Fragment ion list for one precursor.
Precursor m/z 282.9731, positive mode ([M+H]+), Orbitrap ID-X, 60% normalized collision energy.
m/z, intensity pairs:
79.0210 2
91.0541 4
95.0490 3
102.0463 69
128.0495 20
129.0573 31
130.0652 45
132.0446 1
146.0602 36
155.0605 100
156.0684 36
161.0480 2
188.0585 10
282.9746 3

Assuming [M+H]+, subtracting the adduct gives 282.9731 - 1.0073 = 281.9658 Da for the neutral.
Allowing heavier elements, C10H7IN2 fits at +1.5 ppm (RDBE 8).
Product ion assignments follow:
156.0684 C10H8N2+, loss of an iodine radical (I)
155.0605 C10H7N2+, loss of hydrogen iodide (HI)
Candidate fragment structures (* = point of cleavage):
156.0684 *c1cc(-c2ccccc2)ncn1
155.0605 *c1cc(-c2ccccc2)ncn1
The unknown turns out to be 4-iodo-6-phenylpyrimidine; its formula is C10H7IN2 and its SMILES is c1(I)cc(-c2ccccc2)ncn1.
